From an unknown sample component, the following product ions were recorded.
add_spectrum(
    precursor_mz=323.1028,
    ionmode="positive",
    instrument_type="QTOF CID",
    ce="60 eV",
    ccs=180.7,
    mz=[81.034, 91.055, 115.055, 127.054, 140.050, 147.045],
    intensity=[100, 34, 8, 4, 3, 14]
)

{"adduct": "[M+H]+", "formula": "C18H14N2O4", "groups": "amide, nitrile, benzene ring, furan", "name": "3-[(3-cyanophenoxy)methyl]-N-[(furan-2-yl)methyl]furan-2-carboxamide", "smiles": "N#Cc1cccc(OCc2ccoc2C(=O)NCc2ccco2)c1"}
